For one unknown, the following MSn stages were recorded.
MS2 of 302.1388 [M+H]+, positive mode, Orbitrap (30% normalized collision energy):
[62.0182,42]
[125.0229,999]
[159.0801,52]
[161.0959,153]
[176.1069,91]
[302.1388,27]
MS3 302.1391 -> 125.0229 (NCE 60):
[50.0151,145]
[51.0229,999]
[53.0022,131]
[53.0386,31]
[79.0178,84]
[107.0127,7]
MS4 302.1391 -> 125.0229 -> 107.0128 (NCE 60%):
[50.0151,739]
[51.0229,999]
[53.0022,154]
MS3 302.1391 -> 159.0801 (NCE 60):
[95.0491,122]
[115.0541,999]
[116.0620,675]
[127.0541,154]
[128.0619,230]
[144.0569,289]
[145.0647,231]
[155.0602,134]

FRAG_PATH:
C17H20NO4+ -(C11H15NO)-> C6H5O3+ -(H2O)-> C6H3O2+
C17H20NO4+ -(C6H9NO3)-> C11H11O+
Provide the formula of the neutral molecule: C17H19NO4. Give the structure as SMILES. COc1cccc(C2CCCN2Cc2cc(C(=O)O)co2)c1.
